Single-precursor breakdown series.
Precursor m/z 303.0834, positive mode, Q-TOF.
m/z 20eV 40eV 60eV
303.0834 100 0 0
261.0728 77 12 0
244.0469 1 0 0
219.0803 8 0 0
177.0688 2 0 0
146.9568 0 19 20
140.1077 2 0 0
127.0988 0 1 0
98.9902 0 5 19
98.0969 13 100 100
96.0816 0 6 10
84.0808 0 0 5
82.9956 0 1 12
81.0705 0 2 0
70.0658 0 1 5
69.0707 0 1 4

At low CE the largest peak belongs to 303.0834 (C12H19N2O3S2+); by high CE, 98.0969 (C6H12N+) is largest.
What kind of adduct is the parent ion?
[M+H]+
Main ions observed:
261.0728 C10H17N2O2S2+, 146.9568 C4H3O2S2+, 98.0969 C6H12N+, 96.0816 C6H10N+, 82.9956 C4H3S+
Best-fit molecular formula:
C12H18N2O3S2
Canonical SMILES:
CC(=O)N1CCC(CNS(=O)(=O)c2cccs2)CC1
